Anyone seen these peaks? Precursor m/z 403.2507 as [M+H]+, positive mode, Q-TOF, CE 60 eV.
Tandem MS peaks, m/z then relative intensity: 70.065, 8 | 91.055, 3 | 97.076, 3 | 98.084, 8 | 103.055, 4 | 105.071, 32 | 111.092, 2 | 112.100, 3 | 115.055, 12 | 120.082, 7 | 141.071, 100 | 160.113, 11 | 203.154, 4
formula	C25H30N4O
groups	tertiary amine; urea; benzene ring; piperazine
smiles	CN1CCN(CC(NC(=O)NCc2ccc3ccccc3c2)c2ccccc2)CC1
